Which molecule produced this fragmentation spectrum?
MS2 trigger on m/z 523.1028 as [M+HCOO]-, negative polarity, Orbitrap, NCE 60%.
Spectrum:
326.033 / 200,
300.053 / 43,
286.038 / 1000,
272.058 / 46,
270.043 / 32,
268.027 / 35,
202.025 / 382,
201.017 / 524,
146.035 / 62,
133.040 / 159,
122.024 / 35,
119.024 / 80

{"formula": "C24H19ClN4O5", "smiles": "O=C(Cn1c(=O)n(Cc2ccc(Cl)cc2)c(=O)c2ncccc21)Nc1ccc2c(c1)OCCO2"}
